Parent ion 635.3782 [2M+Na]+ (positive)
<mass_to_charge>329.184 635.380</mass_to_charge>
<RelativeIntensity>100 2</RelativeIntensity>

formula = C17H26N2O3
instrument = Bruker timsTOF Pro 2
collision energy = 20 eV
ccs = 255.3
